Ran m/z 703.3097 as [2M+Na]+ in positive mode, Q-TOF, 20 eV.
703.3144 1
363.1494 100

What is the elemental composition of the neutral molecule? C17H22F2N2O3.
